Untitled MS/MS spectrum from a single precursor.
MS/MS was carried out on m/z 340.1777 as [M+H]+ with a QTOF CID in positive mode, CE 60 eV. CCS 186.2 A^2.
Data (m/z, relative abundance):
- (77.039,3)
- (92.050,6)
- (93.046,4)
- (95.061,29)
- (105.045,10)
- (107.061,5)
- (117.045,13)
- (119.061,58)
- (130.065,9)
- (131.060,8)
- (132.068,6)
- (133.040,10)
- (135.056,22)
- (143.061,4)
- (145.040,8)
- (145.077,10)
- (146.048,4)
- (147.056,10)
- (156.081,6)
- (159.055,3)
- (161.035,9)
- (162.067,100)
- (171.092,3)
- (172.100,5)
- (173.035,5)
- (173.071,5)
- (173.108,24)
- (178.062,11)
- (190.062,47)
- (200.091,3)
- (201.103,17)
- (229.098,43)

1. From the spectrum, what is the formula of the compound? C18H21N5O2
2. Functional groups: amide, aniline nitrogen, benzene ring, piperidine
3. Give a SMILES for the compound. Cc1ccc(C(=O)Nc2cc(C(N)=O)ccc2N2CCCCC2)nn1
